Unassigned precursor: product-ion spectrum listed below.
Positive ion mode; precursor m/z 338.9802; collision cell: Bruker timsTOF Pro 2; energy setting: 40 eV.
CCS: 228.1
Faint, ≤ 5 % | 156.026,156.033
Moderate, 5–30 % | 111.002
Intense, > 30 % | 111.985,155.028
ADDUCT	[M+H]+
FORMULA	C13H11BrN2O2S
SMILES	c12ccc(Br)cc1CN(C(=O)c1cscn1)CCO2
